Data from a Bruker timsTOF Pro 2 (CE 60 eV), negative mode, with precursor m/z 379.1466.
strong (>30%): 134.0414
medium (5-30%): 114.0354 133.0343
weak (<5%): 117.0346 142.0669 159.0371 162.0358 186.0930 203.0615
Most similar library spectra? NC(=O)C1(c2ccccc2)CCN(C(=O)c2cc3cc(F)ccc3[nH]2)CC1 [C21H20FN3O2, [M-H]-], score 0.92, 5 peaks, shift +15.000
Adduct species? [M-H]-
Formula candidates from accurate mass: C22H21FN2O3 (+0.7 ppm), C13H24N4O9 (-1.2 ppm), C18H17FN8O (+7.7 ppm); 107 CHNOPSFCl formulas within 10 ppm
Q: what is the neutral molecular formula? C22H21FN2O3
Interpreted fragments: 134.0414 C8H5FN-; 133.0343 C8H4FN-; 117.0346 C8H5O-; 114.0354 C8H4N-
Which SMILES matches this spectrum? COC(=O)C1(c2ccccc2)CCN(C(=O)c2cc3c(F)cccc3[nH]2)CC1
